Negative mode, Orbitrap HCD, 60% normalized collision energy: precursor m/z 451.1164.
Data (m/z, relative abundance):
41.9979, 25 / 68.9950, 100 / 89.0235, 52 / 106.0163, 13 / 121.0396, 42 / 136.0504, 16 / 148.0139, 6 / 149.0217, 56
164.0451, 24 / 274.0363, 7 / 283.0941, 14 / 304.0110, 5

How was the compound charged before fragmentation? [M-H]-
Formula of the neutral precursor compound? C23H21ClN4O4
Calculate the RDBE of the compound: 15
Structure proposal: COc1ccccc1CCNC(=O)c1cn(C)c2c(=O)n(-c3ccc(Cl)cc3)c(=O)[nH]c12
